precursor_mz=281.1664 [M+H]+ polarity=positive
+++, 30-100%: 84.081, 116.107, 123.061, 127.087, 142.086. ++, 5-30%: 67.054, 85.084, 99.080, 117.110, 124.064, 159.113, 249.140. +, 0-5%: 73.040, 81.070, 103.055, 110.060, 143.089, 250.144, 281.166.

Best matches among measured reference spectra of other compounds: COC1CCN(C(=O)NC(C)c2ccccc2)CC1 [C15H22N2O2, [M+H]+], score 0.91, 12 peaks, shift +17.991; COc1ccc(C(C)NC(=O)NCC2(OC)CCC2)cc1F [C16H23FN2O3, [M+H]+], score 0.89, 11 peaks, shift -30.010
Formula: C15H21FN2O2
What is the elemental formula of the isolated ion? C15H22FN2O2+
What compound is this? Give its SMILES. COC1CC(CNC(=O)NC(C)c2ccc(F)cc2)C1
Instrument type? Bruker timsTOF Pro 2
Which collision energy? 20 eV
CCS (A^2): 162.7
